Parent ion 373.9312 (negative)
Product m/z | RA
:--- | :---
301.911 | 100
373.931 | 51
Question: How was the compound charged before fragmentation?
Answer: [M-H]-
Question: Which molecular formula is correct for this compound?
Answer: C10H9BrF3NO4S
Question: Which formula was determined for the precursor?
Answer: C10H8BrF3NO4S-
Question: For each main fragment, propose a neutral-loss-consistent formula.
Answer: 301.911 C7H4BrF3NO2S-
Question: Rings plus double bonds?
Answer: 5
Question: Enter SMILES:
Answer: O=C(O)CCNS(=O)(=O)c1cc(Br)cc(C(F)(F)F)c1
Question: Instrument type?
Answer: Bruker timsTOF Pro 2
Question: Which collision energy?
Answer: 20 eV
Question: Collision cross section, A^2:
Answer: 164.7
